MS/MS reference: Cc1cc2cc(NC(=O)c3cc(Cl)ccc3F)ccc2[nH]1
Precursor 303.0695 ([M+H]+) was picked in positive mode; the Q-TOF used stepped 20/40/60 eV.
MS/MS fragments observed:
303.0709 1.000 [C16H13ClFN2O+]
156.9870 0.704 [C7H3ClFO+]
128.9909 0.343 [C6H3ClF+]
285.0602 0.189 [C16H11ClFN2+]
130.0658 0.152
148.0765 0.121
145.0770 0.107
108.9844 0.076 [C6H2Cl+]
